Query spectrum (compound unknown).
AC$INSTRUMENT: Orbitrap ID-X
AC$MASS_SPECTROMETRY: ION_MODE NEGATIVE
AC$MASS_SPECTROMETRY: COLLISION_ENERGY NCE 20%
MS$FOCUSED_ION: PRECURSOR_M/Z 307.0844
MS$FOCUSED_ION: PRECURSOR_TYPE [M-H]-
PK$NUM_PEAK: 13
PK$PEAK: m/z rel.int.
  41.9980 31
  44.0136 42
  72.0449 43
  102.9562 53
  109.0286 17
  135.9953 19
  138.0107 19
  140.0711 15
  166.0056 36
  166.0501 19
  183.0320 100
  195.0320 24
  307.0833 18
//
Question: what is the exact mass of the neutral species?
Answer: 308.0928
Question: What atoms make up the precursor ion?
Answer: C15H16ClN2O3-
Question: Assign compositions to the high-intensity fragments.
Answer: 183.0320 C8H8ClN2O-, 72.0449 C3H6NO-, 44.0136 CH2NO-
Question: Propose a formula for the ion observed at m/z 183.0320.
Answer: C8H8ClN2O-
Question: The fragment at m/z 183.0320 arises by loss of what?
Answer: C7H8O2
Question: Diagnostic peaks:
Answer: 41.9980 = cyanate
Question: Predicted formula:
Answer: C15H17ClN2O3
Question: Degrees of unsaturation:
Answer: 8
Question: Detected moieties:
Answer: alcohol, urea, benzene ring, furan, aryl chloride
Question: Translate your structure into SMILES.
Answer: O=C(NCCC(O)c1ccco1)NCc1ccc(Cl)cc1
